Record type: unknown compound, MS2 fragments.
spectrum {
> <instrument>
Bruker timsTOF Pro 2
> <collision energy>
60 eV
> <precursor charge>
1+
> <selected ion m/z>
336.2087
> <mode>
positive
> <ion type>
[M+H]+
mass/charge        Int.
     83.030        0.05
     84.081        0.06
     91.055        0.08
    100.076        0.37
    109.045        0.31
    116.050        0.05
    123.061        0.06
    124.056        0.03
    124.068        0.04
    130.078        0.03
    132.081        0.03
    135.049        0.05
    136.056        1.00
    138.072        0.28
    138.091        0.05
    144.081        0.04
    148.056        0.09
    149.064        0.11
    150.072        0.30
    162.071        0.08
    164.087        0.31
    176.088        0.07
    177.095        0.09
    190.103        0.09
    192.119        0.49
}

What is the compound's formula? C18H26FN3O2. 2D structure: CNC(=O)CCCC(=O)NC1CCCN(c2cc(C)ccc2F)C1.
